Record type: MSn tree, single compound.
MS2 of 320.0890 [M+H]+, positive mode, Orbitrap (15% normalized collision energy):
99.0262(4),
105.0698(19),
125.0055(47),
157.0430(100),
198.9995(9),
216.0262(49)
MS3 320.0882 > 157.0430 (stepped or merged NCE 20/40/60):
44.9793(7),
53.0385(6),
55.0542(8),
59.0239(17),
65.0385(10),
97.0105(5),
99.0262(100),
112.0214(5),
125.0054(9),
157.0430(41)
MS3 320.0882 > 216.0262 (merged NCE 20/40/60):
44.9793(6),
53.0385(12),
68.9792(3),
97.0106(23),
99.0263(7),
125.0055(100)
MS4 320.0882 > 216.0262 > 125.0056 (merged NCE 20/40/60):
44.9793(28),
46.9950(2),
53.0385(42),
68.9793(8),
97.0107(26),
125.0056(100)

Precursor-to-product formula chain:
C15H18N3OS2+ -(C9H9NS)-> C6H9N2OS+
C15H18N3OS2+ -(C8H8)-> C7H10N3OS2+ -(CH5N3S)-> C6H5OS+
Q: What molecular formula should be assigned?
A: C15H17N3OS2
Q: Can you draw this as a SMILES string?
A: C(C)(NC(=S)NNC(=O)c1csc(C)c1)c1ccccc1
